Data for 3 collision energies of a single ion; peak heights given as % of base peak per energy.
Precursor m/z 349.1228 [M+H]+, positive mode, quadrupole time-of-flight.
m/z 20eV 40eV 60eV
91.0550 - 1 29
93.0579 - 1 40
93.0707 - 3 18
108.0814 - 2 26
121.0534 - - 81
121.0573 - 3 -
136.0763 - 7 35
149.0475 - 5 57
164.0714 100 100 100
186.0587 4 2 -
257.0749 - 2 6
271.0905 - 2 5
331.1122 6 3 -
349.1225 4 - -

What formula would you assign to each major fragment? 164.0714 C9H10NO2+, 149.0475 C8H7NO2+, 136.0763 C8H10NO+, 121.0534 C7H7NO+, 108.0814 C7H10N+, 93.0579 C6H7N+
Top-ranked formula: C17H20N2O4S
Compound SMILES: CCc1cc(NC(=O)c2ccc(C(C)C)[nH]c2=O)sc1C(=O)OC
Structure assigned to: methyl 3-ethyl-5-[2-oxo-6-(propan-2-yl)-1,2-dihydropyridine-3-amido]thiophene-2-carboxylate
